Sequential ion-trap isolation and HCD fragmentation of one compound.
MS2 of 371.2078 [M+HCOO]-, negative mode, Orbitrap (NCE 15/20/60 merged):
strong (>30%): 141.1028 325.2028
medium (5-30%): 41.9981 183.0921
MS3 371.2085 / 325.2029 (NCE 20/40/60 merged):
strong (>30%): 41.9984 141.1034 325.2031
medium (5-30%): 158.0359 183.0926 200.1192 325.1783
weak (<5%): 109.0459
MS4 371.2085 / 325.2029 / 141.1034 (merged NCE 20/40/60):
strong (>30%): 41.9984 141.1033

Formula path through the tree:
C20H27N4O3-, minus CH2O2 gives C19H25N4O-, minus C12H12N2 gives C7H13N2O-
- Write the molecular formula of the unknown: C19H26N4O
- Top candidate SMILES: C1CNCC1CCC(=O)NC(CC)c1ncc(-c2ccccc2)[nH]1
